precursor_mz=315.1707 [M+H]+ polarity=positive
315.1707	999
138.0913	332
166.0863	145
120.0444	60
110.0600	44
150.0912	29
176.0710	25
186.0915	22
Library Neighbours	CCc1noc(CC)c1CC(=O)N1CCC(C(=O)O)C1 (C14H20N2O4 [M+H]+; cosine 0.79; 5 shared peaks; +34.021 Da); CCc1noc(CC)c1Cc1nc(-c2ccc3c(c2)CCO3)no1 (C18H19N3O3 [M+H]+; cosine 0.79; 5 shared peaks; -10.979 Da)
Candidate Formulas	C18H22N2O3 (+1.2 ppm), C11H28ClN4O2P (-1.3 ppm), C8H20F2N8O3 (+2.5 ppm); 19 CHNOPSFCl formulas within 5 ppm
Formula	C18H22N2O3
Smiles	CCc1noc(CC)c1CC(=O)N1c2ccccc2OCC1C
Instrument	Orbitrap ID-X
Collision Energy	NCE 20%
